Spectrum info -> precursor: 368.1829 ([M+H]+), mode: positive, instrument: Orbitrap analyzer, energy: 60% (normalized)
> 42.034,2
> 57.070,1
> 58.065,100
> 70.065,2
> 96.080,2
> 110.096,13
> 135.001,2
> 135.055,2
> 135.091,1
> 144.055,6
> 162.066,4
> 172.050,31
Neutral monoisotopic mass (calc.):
367.1757
Identify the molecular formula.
C18H21N7O2
Write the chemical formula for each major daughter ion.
172.050 C9H6N3O+, 110.096 C7H12N+, 58.065 C3H8N+
Give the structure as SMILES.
c1ccc(-n2cncn2)cc1C(=O)NCC1CCCN(Cc2ncon2)C1
